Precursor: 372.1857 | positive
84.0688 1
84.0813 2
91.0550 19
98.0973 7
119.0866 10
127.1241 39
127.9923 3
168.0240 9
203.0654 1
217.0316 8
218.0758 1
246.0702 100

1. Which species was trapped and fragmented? [M+H]+
2. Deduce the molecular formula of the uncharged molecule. C19H25N5OS
3. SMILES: s1c(NC(=O)N2CCN(C3CC3)CC2)nnc1C(CC)c1ccccc1
4. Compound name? 4-cyclopropyl-N-[5-(1-phenylpropyl)-1,3,4-thiadiazol-2-yl]piperazine-1-carboxamide
5. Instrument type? Bruker timsTOF Pro 2
6. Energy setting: 40 eV
7. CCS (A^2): 197.5
